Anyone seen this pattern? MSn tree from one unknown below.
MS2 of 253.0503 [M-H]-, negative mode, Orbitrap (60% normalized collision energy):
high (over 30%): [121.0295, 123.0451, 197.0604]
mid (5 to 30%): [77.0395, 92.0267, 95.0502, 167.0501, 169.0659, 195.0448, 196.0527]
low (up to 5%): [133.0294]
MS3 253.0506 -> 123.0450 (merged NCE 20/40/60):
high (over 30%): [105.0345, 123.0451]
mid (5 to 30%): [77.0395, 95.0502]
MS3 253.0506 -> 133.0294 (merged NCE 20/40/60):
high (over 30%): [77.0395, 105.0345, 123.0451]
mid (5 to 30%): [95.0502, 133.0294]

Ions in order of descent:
C15H9O4- -(C7H4O2)-> C8H5O2-
- Anyone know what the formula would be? C15H10O4
- What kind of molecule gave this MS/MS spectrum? Phenylpropanoids and polyketides > Flavonoids > Flavones
- Assigned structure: O=c1c(O)c(-c2ccc(O)cc2)oc2ccccc12
- Name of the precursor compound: 3,4'-DIHYDROXYFLAVONE
